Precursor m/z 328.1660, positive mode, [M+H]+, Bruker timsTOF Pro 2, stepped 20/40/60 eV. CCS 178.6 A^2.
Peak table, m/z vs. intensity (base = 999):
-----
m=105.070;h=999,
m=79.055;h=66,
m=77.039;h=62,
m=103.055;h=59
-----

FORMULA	C18H21N3O3
SMILES	o1nc(CNC(=O)C2CCC(=O)N2Cc2ccc(C)cc2)cc1C
